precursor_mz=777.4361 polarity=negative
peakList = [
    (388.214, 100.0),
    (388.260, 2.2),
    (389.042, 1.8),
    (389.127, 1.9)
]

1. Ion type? [2M-H]-
2. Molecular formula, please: C22H31NO5
3. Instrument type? Bruker timsTOF Pro 2
4. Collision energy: 20 eV
5. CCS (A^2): 278.7
